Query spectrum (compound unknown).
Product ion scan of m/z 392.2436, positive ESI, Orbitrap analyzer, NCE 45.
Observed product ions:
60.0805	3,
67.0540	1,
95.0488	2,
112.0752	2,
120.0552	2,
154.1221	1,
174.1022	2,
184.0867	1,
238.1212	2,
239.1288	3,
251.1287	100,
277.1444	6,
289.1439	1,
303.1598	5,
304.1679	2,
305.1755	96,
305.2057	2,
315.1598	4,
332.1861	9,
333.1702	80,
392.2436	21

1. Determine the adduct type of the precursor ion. [M+H]+
2. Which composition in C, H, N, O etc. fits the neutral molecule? C23H29N5O
3. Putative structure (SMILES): Cc1ccc(-c2cc3c(N4CCC(C(=O)NC(C)C)CC4)nccn3n2)c(C)c1
4. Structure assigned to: 1-[2-(2,4-DIMETHYLPHENYL)PYRAZOLO[1,5-A]PYRAZIN-4-YL]-N-(PROPAN-2-YL)PIPERIDINE-4-CARBOXAMIDE
